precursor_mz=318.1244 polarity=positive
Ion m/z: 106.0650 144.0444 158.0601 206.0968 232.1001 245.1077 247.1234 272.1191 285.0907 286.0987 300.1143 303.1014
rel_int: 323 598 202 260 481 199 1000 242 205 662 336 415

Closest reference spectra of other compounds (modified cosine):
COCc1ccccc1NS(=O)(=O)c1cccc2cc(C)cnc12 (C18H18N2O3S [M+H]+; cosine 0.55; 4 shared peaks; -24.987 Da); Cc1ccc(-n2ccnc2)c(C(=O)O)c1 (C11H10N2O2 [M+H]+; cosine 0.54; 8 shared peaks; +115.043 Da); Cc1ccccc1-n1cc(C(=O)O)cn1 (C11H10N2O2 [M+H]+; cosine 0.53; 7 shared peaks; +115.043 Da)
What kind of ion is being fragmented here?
[M+H]+
Which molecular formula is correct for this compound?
C19H15N3O2
Elemental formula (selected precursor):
C19H16N3O2+
Structural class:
Indoles and derivatives / N-alkylindoles
Which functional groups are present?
imide, aniline nitrogen, benzene ring, indole
Molecular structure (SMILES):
c12ccccc1n(C)cc2C1=C(c2cccc(N)c2)C(=O)NC1=O
Name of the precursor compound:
CP21R7
MS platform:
Orbitrap ID-X
CE:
NCE 45%
